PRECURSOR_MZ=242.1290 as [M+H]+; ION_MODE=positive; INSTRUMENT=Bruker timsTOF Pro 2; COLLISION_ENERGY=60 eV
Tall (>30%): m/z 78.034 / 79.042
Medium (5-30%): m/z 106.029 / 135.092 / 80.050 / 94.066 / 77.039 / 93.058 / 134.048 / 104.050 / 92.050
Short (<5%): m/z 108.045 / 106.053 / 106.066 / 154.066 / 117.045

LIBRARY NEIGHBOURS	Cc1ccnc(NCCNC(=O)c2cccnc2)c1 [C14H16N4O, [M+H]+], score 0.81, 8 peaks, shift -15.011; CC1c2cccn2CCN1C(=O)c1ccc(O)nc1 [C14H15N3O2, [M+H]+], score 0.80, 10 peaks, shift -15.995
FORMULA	C14H15N3O
RDBE	9
NAME	3-{1-methyl-1H,2H,3H,4H-pyrrolo[1,2-a]pyrazine-2-carbonyl}pyridine
SMILES	CC1c2cccn2CCN1C(=O)c1cccnc1
